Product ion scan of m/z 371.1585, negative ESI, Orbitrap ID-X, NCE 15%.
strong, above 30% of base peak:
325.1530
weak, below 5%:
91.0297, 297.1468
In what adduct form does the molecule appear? [M+HCOO]-. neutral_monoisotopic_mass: 326.1604. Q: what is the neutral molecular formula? C15H18N8O. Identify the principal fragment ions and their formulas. 325.1530 C15H17N8O-. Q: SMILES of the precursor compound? CN1CC(NC(=O)c2ccn3nnnc3c2)C(c2cncn2C)C1.
